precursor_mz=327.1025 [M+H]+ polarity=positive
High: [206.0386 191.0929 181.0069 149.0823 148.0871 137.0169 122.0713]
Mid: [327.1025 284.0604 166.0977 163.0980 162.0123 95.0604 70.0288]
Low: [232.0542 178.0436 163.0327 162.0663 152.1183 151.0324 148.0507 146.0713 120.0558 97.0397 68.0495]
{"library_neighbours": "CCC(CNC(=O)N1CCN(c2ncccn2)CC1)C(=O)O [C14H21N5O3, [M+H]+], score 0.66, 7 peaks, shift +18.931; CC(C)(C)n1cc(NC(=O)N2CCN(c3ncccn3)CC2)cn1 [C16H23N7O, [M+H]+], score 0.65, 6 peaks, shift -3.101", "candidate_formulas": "C16H20Cl2N2O (-0.1 ppm), C15H14N6OS (+0.7 ppm), C11H20Cl2F4N2 (+3.9 ppm); 40 CHNOPSFCl formulas within 5 ppm", "formula": "C15H14N6OS", "smiles": "O=C(c1nc2cnccc2s1)N1CCN(c2cnccn2)CC1", "instrument": "Orbitrap ID-X", "collision_energy": "NCE 45"}
